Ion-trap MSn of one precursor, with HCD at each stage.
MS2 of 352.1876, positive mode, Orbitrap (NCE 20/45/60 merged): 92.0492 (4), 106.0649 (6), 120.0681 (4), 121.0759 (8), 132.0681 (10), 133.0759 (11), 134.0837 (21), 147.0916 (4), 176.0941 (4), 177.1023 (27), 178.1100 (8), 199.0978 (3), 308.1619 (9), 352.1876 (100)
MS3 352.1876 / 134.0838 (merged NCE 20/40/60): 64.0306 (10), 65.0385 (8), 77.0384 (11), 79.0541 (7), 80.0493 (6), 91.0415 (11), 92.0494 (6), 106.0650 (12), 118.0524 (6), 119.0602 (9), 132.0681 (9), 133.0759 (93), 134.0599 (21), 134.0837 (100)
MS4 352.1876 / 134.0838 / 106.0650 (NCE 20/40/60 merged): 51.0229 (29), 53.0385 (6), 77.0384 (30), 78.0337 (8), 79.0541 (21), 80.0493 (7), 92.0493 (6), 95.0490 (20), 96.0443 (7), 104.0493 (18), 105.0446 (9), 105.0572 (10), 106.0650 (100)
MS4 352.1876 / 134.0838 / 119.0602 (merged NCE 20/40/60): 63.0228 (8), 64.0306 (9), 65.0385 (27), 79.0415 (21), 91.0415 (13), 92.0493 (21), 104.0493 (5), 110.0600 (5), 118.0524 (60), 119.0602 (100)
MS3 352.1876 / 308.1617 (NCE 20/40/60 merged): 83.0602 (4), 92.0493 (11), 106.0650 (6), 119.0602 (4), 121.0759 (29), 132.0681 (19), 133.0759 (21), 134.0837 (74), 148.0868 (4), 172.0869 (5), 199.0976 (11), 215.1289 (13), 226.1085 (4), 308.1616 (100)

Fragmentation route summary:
C18H22N7O+, minus C10H12N5O gives C8H10N2+, minus CH2N gives C7H8N+
C18H22N7O+, minus C10H12N5O gives C8H10N2+, minus CH3 gives C7H7N2+
C18H22N7O+, minus C2H4O gives C16H18N7+
The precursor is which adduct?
[M+H]+
What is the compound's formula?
C18H21N7O
Identify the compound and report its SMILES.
Cc1cnn(-c2cc(NCc3ccnc(N4CCOCC4)c3)ncn2)c1
Library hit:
6-(4-methyl-1H-pyrazol-1-yl)-N-{[2-(morpholin-4-yl)pyridin-4-yl]methyl}pyrimidin-4-amine
